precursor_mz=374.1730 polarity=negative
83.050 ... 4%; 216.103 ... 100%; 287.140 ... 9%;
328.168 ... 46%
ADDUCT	[M+HCOO]-
FORMULA	C18H23N3O3
NEUTRAL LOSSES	CH2O2 (formic acid from the adduct) to 328.168
SMILES	c1ccc(C(NC(=O)Nc2c(C)noc2C)C2(CO)CCC2)cc1
INSTRUMENT	Bruker timsTOF Pro 2
COLLISION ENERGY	20 eV
CCS	190.5
